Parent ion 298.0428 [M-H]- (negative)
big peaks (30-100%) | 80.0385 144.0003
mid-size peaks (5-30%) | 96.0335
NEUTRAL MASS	299.0495
FORMULA	C12H14ClN3O2S
FRAGMENTS	80.0385 C4H4N2-
GROUPS	aniline nitrogen, sulfonamide, benzene ring, pyrazole, aryl chloride
SMILES	Cc1ccc(N(C)S(=O)(=O)c2cn[nH]c2C)cc1Cl
INSTRUMENT	Bruker timsTOF Pro 2
COLLISION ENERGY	40 eV
CCS	164.4
